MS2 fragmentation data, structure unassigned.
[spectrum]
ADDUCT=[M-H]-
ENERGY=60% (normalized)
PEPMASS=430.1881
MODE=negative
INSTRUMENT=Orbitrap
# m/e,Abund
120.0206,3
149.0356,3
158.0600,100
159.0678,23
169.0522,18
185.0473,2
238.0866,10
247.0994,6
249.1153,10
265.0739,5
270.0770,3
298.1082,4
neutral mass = 431.1957
precursor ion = C24H24N5O3-
fragments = 265.0739 C14H9N4O2-
formula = C24H25N5O3
rdbe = 15
smiles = COCCNC(=O)Cc1c(C)n(Cc2ccccc2)c2nc(-c3ccccc3)nn2c1=O
name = 2-{4-BENZYL-5-METHYL-7-OXO-2-PHENYL-4H,7H-[1,2,4]TRIAZOLO[1,5-A]PYRIMIDIN-6-YL}-N-(2-METHOXYETHYL)ACETAMIDE
